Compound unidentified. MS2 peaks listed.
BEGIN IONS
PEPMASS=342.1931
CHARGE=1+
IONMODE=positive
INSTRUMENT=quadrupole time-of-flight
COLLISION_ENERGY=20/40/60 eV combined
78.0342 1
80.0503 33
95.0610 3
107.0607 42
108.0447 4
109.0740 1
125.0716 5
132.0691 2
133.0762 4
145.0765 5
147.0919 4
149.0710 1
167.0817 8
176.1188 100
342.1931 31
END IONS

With [M+H]+ as the ion type, we get M = 342.1931 - 1.0073 = 341.1858.
Taking C18H23N5O2 from the 33 candidates at 10 ppm (+1.9 ppm error, RDBE 10).
Taking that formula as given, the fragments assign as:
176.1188 C10H14N3+, loss of C8H10N2O2
167.0817 C8H11N2O2+, loss of C10H13N3
147.0919 C9H11N2+, loss of C9H13N3O2
145.0765 C9H9N2+, loss of C9H15N3O2
125.0716 C6H9N2O+, loss of C12H15N3O
107.0607 C6H7N2+, loss of C12H17N3O2
80.0503 C5H6N+, loss of C13H18N4O2
Substructure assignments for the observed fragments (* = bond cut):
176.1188 *C1CCN(Cc2ccnc(N)c2)C1
167.0817 *Oc1ccnc(CNC(C)=O)c1
125.0716 *NCc1cc(O*)ccn1
107.0607 *Cc1ccnc(N)c1
Output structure CC(=O)NCc1cc(OC2CCN(Cc3ccnc(N)c3)C2)ccn1, formula C18H23N5O2.
